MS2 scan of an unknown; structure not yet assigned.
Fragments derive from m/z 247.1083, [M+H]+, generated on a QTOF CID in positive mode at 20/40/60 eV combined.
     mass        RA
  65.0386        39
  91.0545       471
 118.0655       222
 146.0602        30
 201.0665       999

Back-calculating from [M+H]+, 247.1083 - 1.0073 yields a neutral mass of 246.1010 Da.
We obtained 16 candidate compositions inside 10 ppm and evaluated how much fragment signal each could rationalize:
C13H14N2O3 +2.4 ppm, 100%
C8H15ClN6O +5.8 ppm, 87%
C7H15N6O2P +6.6 ppm, 100%
Tied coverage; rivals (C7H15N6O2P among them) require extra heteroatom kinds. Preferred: C13H14N2O3, +2.4 ppm, RDBE 8.
Identify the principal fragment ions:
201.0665 C11H9N2O2+, loss of ethanol (C2H6O)
91.0545 C7H7+, loss of C6H8N2O3
What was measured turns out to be Cc1ccc(-n2cc(O)c(C(=O)OCC)n2)cc1, i.e. C13H14N2O3.
